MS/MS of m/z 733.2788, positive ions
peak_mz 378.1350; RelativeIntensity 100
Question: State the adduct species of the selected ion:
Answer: [2M+Na]+
Question: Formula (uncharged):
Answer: C18H18FN5O2
Question: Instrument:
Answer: Bruker timsTOF Pro 2
Question: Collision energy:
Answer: 40 eV
Question: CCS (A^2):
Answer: 263.7
